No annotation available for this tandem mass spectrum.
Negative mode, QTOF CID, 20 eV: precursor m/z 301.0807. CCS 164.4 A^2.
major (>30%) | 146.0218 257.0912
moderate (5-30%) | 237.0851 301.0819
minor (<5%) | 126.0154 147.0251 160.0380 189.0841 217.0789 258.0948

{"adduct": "[M-H]-", "neutral_losses": "CO2 (carbon dioxide) to 257.0912", "formula": "C13H13F3N2O3", "groups": "carboxylic acid, amide, pyridine, pyrrolidine, trifluoromethyl", "smiles": "O=C(O)CC1CCCN1C(=O)c1ncccc1C(F)(F)F"}
